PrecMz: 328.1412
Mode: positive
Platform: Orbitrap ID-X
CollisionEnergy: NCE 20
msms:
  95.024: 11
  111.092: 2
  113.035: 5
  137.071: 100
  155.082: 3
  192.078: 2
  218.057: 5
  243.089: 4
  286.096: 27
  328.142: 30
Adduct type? [M+H]+. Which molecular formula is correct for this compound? C16H17N5O3. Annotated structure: c1cnn(C(C)C)c1C(=O)Nc1nnc(-c2cccc(OC)c2)o1.
